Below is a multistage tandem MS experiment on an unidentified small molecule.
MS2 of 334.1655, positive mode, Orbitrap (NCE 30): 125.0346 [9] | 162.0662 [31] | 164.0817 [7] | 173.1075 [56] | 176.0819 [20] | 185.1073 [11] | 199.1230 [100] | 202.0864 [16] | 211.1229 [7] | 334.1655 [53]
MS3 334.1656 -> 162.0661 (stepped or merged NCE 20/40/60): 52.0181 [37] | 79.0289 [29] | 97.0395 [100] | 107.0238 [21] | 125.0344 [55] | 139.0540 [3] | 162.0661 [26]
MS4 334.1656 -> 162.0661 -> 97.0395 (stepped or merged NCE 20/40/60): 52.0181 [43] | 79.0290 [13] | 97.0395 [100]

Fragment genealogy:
C19H20N5O+ -(C11H12N2)-> C8H8N3O+
How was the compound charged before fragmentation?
[M+H]+
State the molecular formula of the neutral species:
C19H19N5O
Write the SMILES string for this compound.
Cc1ccc(-c2cc3n(n2)CCCN(C(=O)c2cnccn2)C3)cc1
Name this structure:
2-[2-(4-METHYLPHENYL)-4H,5H,6H,7H,8H-PYRAZOLO[1,5-A][1,4]DIAZEPINE-5-CARBONYL]PYRAZINE
